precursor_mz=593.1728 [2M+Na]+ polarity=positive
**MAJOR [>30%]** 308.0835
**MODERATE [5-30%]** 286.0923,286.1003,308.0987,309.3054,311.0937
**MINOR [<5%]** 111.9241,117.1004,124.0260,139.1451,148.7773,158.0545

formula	C15H12FN3O2
precursor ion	C30H24F2N6NaO4+
smiles	CCOc1c(F)cccc1-c1nc(-c2ccccn2)no1
instrument	Bruker timsTOF Pro 2
collision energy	20 eV
ccs	209.8
